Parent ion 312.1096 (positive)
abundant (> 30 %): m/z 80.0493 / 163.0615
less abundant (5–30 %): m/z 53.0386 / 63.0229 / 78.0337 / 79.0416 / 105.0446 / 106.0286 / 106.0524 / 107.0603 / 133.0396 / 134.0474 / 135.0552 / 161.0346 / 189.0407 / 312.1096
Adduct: [M+H]+
Formula: C15H13N5O3
Fragments: 163.0615 C7H7N4O+; 133.0396 C7H5N2O+; 80.0493 C5H6N+
Rdbe: 12
Smiles: COc1ccc(NC(=O)Nc2ccc3[nH]nnc(=O)c3c2)cc1
Instrument: Orbitrap ID-X, MSn scans merged into one pseudo-MS2
Collision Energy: stepped or merged NCE 20/30/40/60
